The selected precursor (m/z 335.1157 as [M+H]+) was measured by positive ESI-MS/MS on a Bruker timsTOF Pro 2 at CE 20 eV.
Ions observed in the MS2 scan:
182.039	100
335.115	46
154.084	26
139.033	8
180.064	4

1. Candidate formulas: C13H17F3N4OS (+2.7 ppm), C11H20ClN6O2P (+3.1 ppm), C16H16F2N4S (+6.1 ppm); 79 CHNOPSFCl formulas within 10 ppm
2. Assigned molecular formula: C13H17F3N4OS
3. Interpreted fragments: 182.039 C7H8N3OS+; 180.064 C7H9F3NO+; 154.084 C6H11F3N+
4. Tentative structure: O=C(NCc1nnc(C2CC2)s1)N1CCC(C(F)(F)F)CC1
5. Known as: N-[(5-cyclopropyl-1,3,4-thiadiazol-2-yl)methyl]-4-(trifluoromethyl)piperidine-1-carboxamide
